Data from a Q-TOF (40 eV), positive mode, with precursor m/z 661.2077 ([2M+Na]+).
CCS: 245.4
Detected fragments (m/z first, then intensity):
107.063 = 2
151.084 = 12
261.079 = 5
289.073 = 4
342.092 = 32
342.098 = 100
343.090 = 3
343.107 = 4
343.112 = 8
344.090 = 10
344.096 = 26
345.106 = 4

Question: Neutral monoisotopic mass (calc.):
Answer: 319.1088
Question: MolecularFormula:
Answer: C16H18ClN3O2
Question: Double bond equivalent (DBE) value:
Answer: 9
Question: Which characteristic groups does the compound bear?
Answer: amide; benzene ring; indole; pyrrolidine; aryl chloride
Question: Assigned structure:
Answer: CNC(=O)C1CCCN1C(=O)c1[nH]c2ccc(C)cc2c1Cl
Question: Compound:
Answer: (2S)-1-(3-chloro-5-methyl-1H-indole-2-carbonyl)-N-methylpyrrolidine-2-carboxamide
